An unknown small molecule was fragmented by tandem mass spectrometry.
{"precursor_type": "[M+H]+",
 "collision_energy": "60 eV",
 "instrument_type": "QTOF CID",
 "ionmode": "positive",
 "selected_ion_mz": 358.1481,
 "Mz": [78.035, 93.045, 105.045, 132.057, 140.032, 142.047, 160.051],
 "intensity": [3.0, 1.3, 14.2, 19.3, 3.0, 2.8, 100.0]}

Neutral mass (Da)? 357.1401
Can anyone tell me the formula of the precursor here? C18H18F2N5O+
Top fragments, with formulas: 160.051 C8H6N3O+
Interpret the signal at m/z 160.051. C8H6N3O+
m/z 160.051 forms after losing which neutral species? C10H12F2N2
Best-fit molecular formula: C18H17F2N5O
rdbe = 12
Groups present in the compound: amide, aniline nitrogen, benzene ring, pyrrolidine, pyrazole, pyrimidine, aryl fluoride
Annotated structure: Cc1ccn2ncc(C(=O)NC3CCN(c4ccc(F)cc4F)C3)c2n1
